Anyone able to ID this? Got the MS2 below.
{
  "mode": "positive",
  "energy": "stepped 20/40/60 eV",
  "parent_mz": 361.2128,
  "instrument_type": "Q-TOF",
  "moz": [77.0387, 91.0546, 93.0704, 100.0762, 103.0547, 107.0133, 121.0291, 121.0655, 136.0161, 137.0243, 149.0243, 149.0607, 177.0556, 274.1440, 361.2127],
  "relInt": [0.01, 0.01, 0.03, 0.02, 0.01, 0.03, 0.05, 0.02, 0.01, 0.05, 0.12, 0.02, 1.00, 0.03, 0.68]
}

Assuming [M+H]+, subtracting the adduct gives 361.2128 - 1.0073 = 360.2055 Da for the neutral.
The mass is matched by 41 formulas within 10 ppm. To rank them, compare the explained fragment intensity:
C20H28N2O4 +1.7 ppm, 98%
C13H28N8O2S -0.2 ppm, 97%
C18H30F2N2OS +2.3 ppm, 93%
Parsimony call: C20H28N2O4 (+1.7 ppm, RDBE 8) beats C13H28N8O2S, which covers the fragments equally but needs more heteroatom kinds.
Going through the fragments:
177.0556 C10H9O3+, loss of C10H20N2O
149.0243 C8H5O3+, loss of C12H24N2O
137.0243 C7H5O3+, loss of C13H24N2O
121.0291 C7H5O2+, loss of C13H24N2O2
107.0133 C6H3O2+, loss of C14H26N2O2
93.0704 C7H9+, loss of C13H20N2O4
Observed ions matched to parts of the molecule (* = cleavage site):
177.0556 *C(=O)c1ccc2c(c1)OCCCO2
Solution: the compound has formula C20H28N2O4 and SMILES O=C(c1ccc2c(c1)OCCCO2)N1CCCC(CN2CCOCC2)C1.
A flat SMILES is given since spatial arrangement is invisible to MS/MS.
